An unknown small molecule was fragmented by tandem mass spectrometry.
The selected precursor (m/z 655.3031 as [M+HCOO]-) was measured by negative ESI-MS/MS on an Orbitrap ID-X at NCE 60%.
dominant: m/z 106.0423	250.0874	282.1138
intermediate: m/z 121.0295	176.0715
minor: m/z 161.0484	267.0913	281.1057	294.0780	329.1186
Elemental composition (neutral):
C37H42N2O6
Proposed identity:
Liensinine
Annotated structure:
COc1cc2c(cc1OC)C(Cc1ccc(O)c(Oc3cc4c(cc3OC)CCN(C)C4Cc3ccc(O)cc3)c1)N(C)CC2
